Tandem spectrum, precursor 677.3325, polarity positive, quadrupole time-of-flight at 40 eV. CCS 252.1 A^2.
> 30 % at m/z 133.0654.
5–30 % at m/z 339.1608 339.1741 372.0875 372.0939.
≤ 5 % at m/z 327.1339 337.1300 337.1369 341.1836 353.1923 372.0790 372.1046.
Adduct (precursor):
[2M+H]+
What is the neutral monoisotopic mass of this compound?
338.1630
Molecular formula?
C20H22N2O3
Note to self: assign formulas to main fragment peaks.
133.0654 C9H9O+
Total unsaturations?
11
Proposed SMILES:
Cc1cccc(C(=O)N2CCN(C(=O)c3cccc(O)c3)CC2)c1C
